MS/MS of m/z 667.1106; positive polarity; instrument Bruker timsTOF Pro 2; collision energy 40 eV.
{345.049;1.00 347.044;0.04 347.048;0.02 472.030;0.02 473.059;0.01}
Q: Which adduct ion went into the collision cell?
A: [2M+Na]+
Q: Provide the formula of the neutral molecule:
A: C12H13F3N2O3S
